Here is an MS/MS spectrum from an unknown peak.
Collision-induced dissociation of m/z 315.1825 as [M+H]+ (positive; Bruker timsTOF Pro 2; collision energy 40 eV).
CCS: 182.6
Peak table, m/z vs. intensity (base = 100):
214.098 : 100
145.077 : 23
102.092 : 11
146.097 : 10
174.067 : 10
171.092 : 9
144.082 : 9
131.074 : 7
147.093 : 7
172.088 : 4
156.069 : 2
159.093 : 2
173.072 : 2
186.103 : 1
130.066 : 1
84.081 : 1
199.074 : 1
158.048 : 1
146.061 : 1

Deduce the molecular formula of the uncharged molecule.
C17H22N4O2
Which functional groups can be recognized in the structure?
urea, benzene ring, morpholine, pyrazole
Structure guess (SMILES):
Cc1ccc(-n2nc(NC(=O)N3CCOCC3C)cc2C)cc1
